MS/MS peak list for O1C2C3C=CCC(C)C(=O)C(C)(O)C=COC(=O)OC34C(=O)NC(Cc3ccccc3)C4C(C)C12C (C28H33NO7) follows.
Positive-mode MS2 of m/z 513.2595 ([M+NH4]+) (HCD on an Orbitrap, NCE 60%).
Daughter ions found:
91.0541	999	C7H7+
120.0807	338	C8H10N+
159.0805	279
131.0855	218
105.0697	216	C8H9+
143.0856	177	C11H11+
119.0854	128	C9H11+
93.0697	124	C7H9+
129.0697	115
69.0333	111	C4H5O+
171.1170	109	C13H15+
69.0697	104	C5H9+
